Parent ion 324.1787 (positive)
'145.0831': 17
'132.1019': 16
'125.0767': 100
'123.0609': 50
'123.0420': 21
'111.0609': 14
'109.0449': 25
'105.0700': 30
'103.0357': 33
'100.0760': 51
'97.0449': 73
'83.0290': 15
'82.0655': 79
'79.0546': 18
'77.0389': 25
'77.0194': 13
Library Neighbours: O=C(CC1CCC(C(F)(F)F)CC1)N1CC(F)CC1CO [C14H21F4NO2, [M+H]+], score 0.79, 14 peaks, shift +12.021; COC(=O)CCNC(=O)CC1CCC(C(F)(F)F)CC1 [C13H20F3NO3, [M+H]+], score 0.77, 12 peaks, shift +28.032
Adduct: [M+H]+
Neutral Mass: 323.1708
Candidate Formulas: C15H24F3NO3 (+1.8 ppm), C15H27F2NO2S (-5.1 ppm), C18H29NS2 (-8.4 ppm), C14H26FNO6 (-9.3 ppm); 25 CHNOPSFCl formulas within 10 ppm
Formula: C15H24F3NO3
Smiles: COC1CC(CO)N(C(=O)CC2CCC(C(F)(F)F)CC2)C1
Instrument: Bruker timsTOF Pro 2
Collision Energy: 60 eV
Ccs: 172.9
